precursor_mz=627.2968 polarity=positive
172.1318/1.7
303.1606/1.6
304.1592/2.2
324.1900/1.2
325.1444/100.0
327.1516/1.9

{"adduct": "[2M+Na]+", "formula": "C16H19FN4O", "instrument": "Bruker timsTOF Pro 2", "collision_energy": "20/40/60 eV combined", "ccs": "242.4"}
